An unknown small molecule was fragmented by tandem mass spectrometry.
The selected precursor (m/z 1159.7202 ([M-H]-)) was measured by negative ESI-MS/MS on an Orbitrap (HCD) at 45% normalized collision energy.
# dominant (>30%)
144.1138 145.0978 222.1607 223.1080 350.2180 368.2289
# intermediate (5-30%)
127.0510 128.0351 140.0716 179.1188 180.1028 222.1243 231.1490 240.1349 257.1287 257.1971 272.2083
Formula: C55H96N14O13
Name: Gap19
Smiles: CCC(C)C(NC(=O)C(CCC(=O)O)NC(=O)C(NC(=O)C(CCC(N)=O)NC(=O)C(N)CCCCN)C(C)CC)C(=O)NC(CCCCN)C(=O)NC(CCCCN)C(=O)NC(Cc1ccccc1)C(=O)NC(CCCCN)C(=O)O
